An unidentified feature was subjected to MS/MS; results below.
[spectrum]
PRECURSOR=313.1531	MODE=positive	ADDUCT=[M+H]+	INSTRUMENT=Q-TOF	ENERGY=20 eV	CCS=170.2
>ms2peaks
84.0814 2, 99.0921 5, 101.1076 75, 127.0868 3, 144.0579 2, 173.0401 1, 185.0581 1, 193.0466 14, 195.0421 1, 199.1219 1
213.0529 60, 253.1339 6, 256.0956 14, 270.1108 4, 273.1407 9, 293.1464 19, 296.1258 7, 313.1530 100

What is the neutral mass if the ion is [M+H]+? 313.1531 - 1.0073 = 312.1458 Da.
34 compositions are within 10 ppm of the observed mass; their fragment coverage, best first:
C16H19F3N2O +2.8 ppm, 91%
C11H25FN4OS2 +1.4 ppm, 90%
C11H25N2O6P +2.6 ppm, 77%
C12H25ClN2O5 +2.0 ppm, 75%
C14H16N8O +3.6 ppm, 69%
Fragment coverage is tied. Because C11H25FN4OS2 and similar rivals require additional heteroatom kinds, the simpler C16H19F3N2O is chosen (+2.8 ppm; RDBE 7).
So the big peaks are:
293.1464 C16H19F2N2O+, loss of hydrogen fluoride (FH)
256.0956 C13H13F3NO+, loss of C3H7N
213.0529 C11H8F3O+, loss of C5H12N2
193.0466 C11H7F2O+, loss of C5H13FN2
101.1076 C5H13N2+, loss of C11H7F3O
Annotation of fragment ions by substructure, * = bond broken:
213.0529 *C(=O)C1CC1c1ccccc1C(F)(F)F
101.1076 *N1CCNCC1C
Conclusion: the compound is CC1CNCCN1C(=O)C1CC1c1ccccc1C(F)(F)F, formula C16H19F3N2O.
